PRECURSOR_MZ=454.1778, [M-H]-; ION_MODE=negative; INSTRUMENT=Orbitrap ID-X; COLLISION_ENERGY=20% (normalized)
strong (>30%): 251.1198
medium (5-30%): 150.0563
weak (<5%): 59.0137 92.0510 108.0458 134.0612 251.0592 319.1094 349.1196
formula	C27H25N3O4
smiles	c12ccccc1N(C(C)=O)CC(C(=O)N1c3ccccc3CCC1C(=O)Nc1ccccc1)O2
